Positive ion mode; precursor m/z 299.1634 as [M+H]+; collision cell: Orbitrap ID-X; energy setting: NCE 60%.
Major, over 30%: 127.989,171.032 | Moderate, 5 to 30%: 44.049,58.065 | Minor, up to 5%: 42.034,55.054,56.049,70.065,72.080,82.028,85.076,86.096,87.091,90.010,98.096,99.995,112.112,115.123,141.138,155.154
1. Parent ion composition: C14H24ClN4O+
2. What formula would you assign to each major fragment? 171.032 C7H8ClN2O+, 127.989 C5H3ClNO+, 58.065 C3H8N+
3. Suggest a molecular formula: C14H23ClN4O
4. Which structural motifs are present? amide; tertiary amine; piperazine; aryl chloride
5. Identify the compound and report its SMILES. CN1CCN(CCNC(=O)c2cc(Cl)c[nH]2)CC1(C)C
